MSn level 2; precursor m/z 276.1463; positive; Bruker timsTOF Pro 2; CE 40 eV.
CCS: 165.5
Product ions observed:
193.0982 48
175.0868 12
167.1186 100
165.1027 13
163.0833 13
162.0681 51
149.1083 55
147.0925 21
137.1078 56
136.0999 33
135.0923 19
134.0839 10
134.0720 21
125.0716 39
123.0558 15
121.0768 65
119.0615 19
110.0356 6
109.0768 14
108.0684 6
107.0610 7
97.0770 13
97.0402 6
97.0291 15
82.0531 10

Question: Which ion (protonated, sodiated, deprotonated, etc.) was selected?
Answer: [M+H]+
Question: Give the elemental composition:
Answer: C13H17N5O2
Question: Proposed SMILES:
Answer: C1(c2nccn2CC)OCCC1C(=O)Nc1cn[nH]c1
Question: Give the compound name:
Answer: (2R,3R)-2-(1-ethyl-1H-imidazol-2-yl)-N-(1H-pyrazol-4-yl)oxolane-3-carboxamide
